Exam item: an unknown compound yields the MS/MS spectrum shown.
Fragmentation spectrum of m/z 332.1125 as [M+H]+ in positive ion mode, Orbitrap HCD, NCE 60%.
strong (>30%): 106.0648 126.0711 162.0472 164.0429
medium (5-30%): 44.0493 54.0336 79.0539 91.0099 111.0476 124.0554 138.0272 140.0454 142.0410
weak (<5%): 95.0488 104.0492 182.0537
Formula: C13H13F4N5O
Smiles: FC(F)(F)c1n[nH]c(C(C)NC(=O)Nc2cccc(C)c2F)n1
